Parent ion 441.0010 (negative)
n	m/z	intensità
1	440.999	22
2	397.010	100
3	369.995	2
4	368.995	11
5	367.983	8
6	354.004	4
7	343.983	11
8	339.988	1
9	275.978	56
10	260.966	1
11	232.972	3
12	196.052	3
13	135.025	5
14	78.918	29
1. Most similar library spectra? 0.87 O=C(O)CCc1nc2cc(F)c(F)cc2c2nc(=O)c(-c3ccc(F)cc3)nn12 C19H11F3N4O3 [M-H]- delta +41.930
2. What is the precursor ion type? [M-H]-
3. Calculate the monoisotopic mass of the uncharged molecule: 442.0077
4. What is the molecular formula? C19H12BrFN4O3
5. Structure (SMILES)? O=C(O)CCc1nc2ccc(Br)cc2c2nc(=O)c(-c3ccc(F)cc3)nn12
6. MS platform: Bruker timsTOF Pro 2
7. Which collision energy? 20/40/60 eV combined
8. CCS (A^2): 192.1
